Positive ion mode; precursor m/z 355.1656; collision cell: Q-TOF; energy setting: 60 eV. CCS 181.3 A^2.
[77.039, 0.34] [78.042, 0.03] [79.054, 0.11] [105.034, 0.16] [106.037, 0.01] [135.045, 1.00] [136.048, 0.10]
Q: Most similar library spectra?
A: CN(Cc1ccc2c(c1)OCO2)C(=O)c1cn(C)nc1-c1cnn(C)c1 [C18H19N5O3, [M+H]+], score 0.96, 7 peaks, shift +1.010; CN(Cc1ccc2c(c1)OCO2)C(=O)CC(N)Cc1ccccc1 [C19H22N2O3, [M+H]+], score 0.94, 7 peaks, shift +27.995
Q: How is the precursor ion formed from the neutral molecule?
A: [M+H]+
Q: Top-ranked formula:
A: C20H22N2O4
Q: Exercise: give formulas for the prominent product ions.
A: 135.045 C8H7O2+; 105.034 C7H5O+; 79.054 C6H7+; 77.039 C6H5+
Q: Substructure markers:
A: 135.045 = methylenedioxybenzyl or methoxybenzoyl; 77.039 = phenyl
Q: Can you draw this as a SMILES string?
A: Cc1ccc(C#N)cc1OCC(O)CN(C)Cc1ccc2c(c1)OCO2
